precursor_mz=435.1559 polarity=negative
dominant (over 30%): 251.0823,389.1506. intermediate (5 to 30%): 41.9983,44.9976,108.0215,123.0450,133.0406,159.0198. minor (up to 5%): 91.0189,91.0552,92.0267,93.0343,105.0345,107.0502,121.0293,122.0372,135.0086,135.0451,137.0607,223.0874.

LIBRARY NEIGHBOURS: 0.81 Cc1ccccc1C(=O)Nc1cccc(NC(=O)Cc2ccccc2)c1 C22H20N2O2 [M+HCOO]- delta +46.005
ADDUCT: [M+HCOO]-
CANDIDATE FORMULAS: C23H22N2O4 (-0.7 ppm), C10H27ClN8O4S (+3.2 ppm), C16H24F6N2S (+3.2 ppm), C13H31N2O7PS (-3.2 ppm); 62 CHNOPSFCl formulas within 5 ppm
FORMULA: C23H22N2O4
FRAGMENTS: 389.1506 C23H21N2O4-; 251.0823 C15H11N2O2-; 133.0406 C7H5N2O-
DIAGNOSTIC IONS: 41.9983 = cyanate
SMILES: COc1cccc(OC)c1C(=O)Nc1cccc(NC(=O)c2ccccc2C)c1
INSTRUMENT: Orbitrap ID-X, MSn scans merged into one pseudo-MS2
COLLISION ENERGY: merged NCE 15/20/40/60
